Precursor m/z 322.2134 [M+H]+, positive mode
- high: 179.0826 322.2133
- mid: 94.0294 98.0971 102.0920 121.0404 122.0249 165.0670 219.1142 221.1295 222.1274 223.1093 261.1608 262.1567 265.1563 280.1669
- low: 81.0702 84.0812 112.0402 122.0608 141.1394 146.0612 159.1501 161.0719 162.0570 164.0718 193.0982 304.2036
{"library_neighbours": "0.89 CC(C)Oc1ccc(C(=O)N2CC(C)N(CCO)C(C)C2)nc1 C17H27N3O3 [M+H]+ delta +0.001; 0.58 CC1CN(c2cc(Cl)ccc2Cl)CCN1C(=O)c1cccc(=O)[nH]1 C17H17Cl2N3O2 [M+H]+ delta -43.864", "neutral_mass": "321.2052", "formula": "C17H27N3O3", "neutral_losses": "C3H6 (propene) to 280.1669", "rdbe": "6", "smiles": "CC(C)Oc1cccnc1C(=O)N1CC(C)N(CCO)C(C)C1", "instrument": "Bruker timsTOF Pro 2", "collision_energy": "stepped 20/40/60 eV", "ccs": "179.7"}
